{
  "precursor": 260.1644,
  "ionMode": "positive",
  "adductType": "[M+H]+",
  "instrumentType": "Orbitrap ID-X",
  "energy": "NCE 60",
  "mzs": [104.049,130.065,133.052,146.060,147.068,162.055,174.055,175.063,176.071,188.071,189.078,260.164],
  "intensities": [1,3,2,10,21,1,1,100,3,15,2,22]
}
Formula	C16H21NO2
Smiles	CCCCCCCc1[nH]c2ccccc2c(=O)c1O
Name	2-HEPTYL-3-HYDROXY-4-QUINOLONE
Reported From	Pseudomonas aeruginosa
